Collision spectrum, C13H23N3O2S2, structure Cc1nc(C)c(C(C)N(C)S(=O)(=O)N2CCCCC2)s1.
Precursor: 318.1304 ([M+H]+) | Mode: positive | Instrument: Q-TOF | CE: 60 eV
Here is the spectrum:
73.011:24 80.051:2 81.058:4 84.082:27 93.997:10 99.027:2 113.030:2 114.038:100 122.027:8 126.038:6 140.053:30 148.043:3 155.064:21
